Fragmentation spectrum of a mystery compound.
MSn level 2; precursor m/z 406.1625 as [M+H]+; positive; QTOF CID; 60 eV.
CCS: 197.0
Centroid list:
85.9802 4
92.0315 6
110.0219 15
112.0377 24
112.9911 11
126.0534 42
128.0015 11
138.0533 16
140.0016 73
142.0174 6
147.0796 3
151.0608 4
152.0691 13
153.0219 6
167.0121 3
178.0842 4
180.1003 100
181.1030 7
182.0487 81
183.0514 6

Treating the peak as [M+H]+ leaves a neutral of 406.1625 - 1.0073 = 405.1552 Da.
Formula: C17H23ClF3N5O, +2.2 ppm, RDBE 7 (one of 130 candidates at 10 ppm).
Peak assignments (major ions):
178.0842 C8H11F3N+, loss of C9H13ClN4O
167.0121 C6H4ClN4+, loss of C11H20F3NO
153.0219 C7H6ClN2+, loss of C10H18F3N3O
128.0015 C4H3ClN3+, loss of C13H21F3N2O
110.0219 C3H3F3N+, loss of C14H21ClN4O
92.0315 C3H4F2N+, loss of C14H20ClFN4O
Annotation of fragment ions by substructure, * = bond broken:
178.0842 *CC1CCN(CC(F)(F)F)CC1
The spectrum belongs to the C17H23ClF3N5O compound O=C(NCC1CCN(CC(F)(F)F)CC1)c1nc(N2CCCC2)ncc1Cl.
